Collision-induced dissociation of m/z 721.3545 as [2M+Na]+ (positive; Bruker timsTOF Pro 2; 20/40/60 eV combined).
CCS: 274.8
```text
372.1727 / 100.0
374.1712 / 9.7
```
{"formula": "C18H27N3O2S"}
